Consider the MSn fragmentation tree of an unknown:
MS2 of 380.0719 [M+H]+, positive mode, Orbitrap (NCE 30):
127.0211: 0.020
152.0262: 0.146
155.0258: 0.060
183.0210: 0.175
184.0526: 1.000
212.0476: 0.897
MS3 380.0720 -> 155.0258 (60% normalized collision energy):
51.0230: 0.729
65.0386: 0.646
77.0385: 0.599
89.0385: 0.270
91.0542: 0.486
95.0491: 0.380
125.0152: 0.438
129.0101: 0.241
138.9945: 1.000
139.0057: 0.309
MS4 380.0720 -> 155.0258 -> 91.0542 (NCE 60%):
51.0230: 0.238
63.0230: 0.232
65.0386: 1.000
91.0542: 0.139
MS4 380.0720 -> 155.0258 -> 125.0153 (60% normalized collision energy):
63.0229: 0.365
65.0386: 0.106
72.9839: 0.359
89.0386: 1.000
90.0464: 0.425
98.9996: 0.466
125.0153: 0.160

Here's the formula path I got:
C18H19ClNO4S+ -(C10H11NO3S)-> C8H8ClO+ -(CHClO)-> C7H7+
C18H19ClNO4S+ -(C10H11NO3S)-> C8H8ClO+ -(CH2O)-> C7H6Cl+
Question: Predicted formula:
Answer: C18H18ClNO4S
Question: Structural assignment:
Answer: C(=O)(OC)C(c1ccccc1Cl)N1CCc2sc(OC(C)=O)cc2C1
Question: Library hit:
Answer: vicagrel
